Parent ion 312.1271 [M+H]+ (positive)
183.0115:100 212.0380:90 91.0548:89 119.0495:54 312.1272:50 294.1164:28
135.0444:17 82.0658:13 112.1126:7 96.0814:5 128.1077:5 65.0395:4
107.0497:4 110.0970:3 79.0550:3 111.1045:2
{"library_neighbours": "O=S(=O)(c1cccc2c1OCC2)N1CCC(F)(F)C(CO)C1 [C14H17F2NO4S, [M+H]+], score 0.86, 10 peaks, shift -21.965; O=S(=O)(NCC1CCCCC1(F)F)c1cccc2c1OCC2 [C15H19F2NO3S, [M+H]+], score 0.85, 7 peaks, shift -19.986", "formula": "C15H21NO4S", "precursor_ion": "C15H22NO4S+", "neutral_losses": "H2O (water) to 294.1164", "diagnostic_ions": "91.0548 = benzyl/tropylium", "rdbe": "6", "smiles": "CCC1(O)CCN(S(=O)(=O)c2cccc3c2OCC3)CC1", "instrument": "Bruker timsTOF Pro 2", "collision_energy": "20/40/60 eV combined", "ccs": "167.3"}
